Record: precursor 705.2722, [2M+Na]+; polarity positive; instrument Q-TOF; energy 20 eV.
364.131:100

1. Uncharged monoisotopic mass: 341.1409
2. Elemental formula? C15H23N3O4S
